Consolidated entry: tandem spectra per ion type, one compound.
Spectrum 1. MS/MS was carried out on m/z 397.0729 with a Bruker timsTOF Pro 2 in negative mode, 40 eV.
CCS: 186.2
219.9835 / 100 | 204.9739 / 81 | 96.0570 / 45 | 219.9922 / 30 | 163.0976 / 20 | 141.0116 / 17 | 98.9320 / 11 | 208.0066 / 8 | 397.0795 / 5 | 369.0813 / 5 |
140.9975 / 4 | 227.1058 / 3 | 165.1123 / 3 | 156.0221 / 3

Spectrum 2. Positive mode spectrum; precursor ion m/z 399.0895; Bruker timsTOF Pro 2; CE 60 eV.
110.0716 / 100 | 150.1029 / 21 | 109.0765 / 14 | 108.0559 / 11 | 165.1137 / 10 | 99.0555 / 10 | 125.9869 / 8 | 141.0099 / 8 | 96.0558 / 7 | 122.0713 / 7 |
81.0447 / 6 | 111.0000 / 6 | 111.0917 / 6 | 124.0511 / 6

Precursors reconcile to 398.0802 from 397.0729 as [M-H]-, 398.0822 from 399.0895 as [M+H]+.
1. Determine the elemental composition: C16H19ClN4O4S
2. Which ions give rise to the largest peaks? from the [M+H]+ precursor, 165.1137 C8H13N4+; 150.1029 C8H12N3+; 110.0716 C5H8N3+; 109.0765 C6H9N2+; 108.0559 C5H6N3+
3. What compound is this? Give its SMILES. COc1ccc(Cl)c(S(=O)(=O)NC2CCCN(c3ccnn3C)C2=O)c1
